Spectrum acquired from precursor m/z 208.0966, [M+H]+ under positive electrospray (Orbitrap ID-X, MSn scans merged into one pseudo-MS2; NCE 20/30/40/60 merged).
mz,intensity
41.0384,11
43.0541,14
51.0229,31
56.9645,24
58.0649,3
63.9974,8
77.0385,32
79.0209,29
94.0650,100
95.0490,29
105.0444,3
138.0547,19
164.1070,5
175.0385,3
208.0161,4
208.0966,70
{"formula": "C11H13NO3", "precursor_ion": "C11H14NO3+", "fragments": "94.0650 C6H8N+; 77.0385 C6H5+; 51.0229 C4H3+", "rdbe": "6", "smiles": "CC(C)C(=O)Nc1ccc(C(=O)O)cc1", "name": "4-(isobutyrylamino)benzoic acid"}
